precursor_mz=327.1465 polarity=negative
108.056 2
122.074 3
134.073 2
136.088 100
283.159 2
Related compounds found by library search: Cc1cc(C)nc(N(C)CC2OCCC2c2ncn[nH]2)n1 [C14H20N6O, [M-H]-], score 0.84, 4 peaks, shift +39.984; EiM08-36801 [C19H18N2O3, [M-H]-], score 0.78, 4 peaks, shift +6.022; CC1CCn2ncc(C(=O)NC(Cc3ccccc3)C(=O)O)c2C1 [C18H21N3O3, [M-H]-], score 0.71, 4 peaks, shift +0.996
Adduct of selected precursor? [M-H]-
Chemical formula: C17H20N4O3
Precursor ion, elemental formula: C17H19N4O3-
Substructures: carboxylic acid; tertiary amine; benzene ring
Structure, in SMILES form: O=C(O)C1c2ccccc2OCCN1Cc1nnc2n1CCCC2
Instrument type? Bruker timsTOF Pro 2
Energy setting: 20 eV
Collision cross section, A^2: 180.1
